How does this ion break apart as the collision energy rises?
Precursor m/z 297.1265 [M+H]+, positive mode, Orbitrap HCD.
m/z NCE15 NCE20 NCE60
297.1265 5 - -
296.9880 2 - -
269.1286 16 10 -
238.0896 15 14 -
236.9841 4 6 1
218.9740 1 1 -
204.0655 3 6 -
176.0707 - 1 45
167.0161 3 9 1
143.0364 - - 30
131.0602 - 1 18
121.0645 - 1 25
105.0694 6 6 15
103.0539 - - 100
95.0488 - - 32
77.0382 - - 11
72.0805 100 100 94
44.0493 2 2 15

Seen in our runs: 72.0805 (C4H10N+) tops the low-energy scan, 103.0539 (C8H7+) tops the high-energy scan.
{"formula": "C14H20N2O3S", "smiles": "C=Cc1ccc(S(=O)(=O)N(CCC)CC(=O)NC)cc1"}
